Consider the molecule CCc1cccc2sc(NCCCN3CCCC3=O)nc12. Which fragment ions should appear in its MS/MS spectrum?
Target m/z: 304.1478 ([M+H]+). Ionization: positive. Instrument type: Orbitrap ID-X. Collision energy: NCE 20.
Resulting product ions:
S (above 30% of base peak): 126.091, 304.148 [C16H22N3OS+] | M (5-30%): 286.137 [C16H20N3S+] | W (below 5%): 98.059 [C5H8NO+]
